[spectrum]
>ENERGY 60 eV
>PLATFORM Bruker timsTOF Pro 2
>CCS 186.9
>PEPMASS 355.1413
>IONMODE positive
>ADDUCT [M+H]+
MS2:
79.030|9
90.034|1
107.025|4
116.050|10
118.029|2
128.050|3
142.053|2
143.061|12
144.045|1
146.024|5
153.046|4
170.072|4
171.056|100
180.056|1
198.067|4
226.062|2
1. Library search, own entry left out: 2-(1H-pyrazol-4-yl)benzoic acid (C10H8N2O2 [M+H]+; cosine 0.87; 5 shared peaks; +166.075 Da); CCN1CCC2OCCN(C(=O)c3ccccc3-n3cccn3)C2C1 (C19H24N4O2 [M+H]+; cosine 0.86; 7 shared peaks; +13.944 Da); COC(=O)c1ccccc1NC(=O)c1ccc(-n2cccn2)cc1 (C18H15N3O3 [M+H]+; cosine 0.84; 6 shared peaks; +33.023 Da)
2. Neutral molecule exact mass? 354.1328
3. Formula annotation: C18H18N4O4
4. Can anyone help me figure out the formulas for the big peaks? 171.056 C10H7N2O+; 143.061 C9H7N2+; 116.050 C8H6N+
5. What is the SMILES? O=C(Nc1cccc(C(=O)N2CCCCC2C(=O)O)c1)c1cnccn1
